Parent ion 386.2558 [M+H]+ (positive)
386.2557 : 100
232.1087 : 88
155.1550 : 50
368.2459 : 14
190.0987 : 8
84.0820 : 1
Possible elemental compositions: C18H32FN5O3 (-1.0 ppm), C21H31N5O2 (+1.9 ppm), C21H39NOS2 (+3.2 ppm), C14H36N5O5P (+8.1 ppm); 31 CHNOPSFCl formulas within 10 ppm. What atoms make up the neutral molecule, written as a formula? C21H31N5O2. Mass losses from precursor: H2O (water) to 368.2459. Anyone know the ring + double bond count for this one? 9. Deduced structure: Cc1nn(C)c2[nH]c(=O)c(CCC(=O)N3CCC(CN4CCCC4)C3)c(C)c12. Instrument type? Bruker timsTOF Pro 2. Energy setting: 20 eV. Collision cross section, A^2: 196.1.
